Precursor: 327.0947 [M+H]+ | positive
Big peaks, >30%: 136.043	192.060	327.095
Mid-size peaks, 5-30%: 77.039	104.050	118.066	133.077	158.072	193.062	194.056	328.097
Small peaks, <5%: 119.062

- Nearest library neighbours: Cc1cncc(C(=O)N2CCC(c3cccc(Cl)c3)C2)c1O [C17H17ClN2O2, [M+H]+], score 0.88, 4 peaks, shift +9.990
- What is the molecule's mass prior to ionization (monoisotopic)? 326.0871
- Formulas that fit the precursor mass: C13H18N4O2S2 (+0.9 ppm), C8H19ClN8S2 (+3.6 ppm), C14H21Cl2FO3 (+6.9 ppm); 80 CHNOPSFCl formulas within 10 ppm
- What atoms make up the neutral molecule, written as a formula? C13H18N4O2S2
- Which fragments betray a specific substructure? 77.039 = phenyl
- Resolved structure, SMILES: CCS(=O)(=O)NCCSc1nnc(-c2ccccc2)n1C
- MS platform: Bruker timsTOF Pro 2
- Energy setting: stepped 20/40/60 eV
- CCS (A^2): 166.6
